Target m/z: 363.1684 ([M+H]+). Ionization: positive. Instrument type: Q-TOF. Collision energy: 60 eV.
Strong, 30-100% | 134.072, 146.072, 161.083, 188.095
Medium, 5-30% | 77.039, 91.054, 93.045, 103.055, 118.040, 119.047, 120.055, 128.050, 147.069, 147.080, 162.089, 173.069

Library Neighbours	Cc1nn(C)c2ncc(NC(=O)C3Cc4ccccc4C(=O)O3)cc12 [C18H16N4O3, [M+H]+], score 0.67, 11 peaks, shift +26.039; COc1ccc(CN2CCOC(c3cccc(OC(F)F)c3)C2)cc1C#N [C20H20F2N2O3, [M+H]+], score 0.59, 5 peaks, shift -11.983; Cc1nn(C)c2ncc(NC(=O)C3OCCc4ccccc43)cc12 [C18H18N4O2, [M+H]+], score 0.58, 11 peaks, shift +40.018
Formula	C18H18N8O
Precursor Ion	C18H19N8O+
Smiles	Cc1nn(C)c2ncc(NC(=O)C(Cc3ccccc3)n3cnnn3)cc12
